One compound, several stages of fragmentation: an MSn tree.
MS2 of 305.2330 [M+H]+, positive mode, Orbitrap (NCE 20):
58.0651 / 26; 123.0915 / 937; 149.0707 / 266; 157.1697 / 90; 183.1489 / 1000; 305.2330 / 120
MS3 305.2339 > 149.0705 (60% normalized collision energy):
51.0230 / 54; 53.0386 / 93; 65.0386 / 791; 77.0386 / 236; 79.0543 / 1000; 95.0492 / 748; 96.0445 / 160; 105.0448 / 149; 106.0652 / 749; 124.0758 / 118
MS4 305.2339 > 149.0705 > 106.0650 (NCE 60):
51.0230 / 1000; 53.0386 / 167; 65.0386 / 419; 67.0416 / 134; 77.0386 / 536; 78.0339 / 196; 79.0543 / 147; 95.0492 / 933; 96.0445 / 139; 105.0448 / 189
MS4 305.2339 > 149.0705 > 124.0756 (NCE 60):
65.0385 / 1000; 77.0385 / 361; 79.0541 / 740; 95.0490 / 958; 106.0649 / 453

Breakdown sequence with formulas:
C17H29N4O+ -(C9H20N2)-> C8H9N2O+ -(CHNO)-> C7H8N+
{"formula": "C17H28N4O", "smiles": "C1C(NC(=O)NCc2ncccc2C)CC(C)(C)NC1(C)C"}
